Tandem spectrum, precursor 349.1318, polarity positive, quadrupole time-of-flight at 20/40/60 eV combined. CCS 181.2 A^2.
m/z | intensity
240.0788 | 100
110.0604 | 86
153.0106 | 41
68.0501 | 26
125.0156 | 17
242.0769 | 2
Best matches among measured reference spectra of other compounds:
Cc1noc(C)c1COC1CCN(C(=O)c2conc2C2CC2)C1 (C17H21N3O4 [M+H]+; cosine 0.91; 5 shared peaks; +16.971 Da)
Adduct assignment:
[M+H]+
Formula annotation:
C18H21ClN2O3
Write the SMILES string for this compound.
Cc1noc(C)c1COC1CCN(C(=O)c2cccc(Cl)c2C)C1
